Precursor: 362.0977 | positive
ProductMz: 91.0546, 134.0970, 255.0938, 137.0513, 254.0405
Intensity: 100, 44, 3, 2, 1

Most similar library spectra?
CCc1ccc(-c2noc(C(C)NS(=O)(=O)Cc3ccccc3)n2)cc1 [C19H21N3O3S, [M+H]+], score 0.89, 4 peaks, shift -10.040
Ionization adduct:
[M+H]+
Neutral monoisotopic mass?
361.0896
Molecular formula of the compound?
C17H16FN3O3S
Deduce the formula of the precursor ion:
C17H17FN3O3S+
Degrees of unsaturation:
11
Annotated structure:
c1cccc(CS(=O)(=O)NC(C)c2nc(-c3ccc(F)cc3)no2)c1
Instrument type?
Bruker timsTOF Pro 2
CE:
20 eV
Collision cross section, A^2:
179.1
